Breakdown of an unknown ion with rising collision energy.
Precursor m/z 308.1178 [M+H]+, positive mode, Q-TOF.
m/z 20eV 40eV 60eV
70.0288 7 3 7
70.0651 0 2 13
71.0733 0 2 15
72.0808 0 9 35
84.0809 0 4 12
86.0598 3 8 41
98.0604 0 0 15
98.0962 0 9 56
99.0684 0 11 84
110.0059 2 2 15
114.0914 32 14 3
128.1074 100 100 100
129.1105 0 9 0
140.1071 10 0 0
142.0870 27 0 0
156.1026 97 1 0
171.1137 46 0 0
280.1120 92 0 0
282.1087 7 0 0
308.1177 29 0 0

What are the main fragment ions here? 156.1026 C8H14NO2+; 142.0870 C7H12NO2+; 140.1071 C8H14NO+; 128.1074 C7H14NO+; 114.0914 C6H12NO+; 98.0962 C6H12N+; 98.0604 C5H8NO+; 86.0598 C4H8NO+. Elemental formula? C13H17N5O2S. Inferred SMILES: CCC1CN(C(=O)Cn2nnc(-c3cccs3)n2)CCO1. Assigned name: 1-(2-ethylmorpholin-4-yl)-2-[5-(thiophen-2-yl)-2H-1,2,3,4-tetrazol-2-yl]ethan-1-one.
